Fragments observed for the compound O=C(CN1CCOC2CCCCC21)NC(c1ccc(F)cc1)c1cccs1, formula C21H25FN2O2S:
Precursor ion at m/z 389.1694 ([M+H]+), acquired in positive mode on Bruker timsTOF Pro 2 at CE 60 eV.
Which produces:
127.0551 49
133.0460 21
146.0536 61
147.0613 347
171.0274 136
189.0178 60 C11H6FS+
190.0253 70 C11H7FS+
191.0334 999 C11H8FS+
